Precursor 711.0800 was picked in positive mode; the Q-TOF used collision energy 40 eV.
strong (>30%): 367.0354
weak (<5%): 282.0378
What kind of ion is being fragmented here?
[2M+Na]+
Q: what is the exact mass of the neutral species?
344.0465
Which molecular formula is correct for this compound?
C14H14F2N2O2S2
Parent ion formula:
C28H28F4N4NaO4S4+
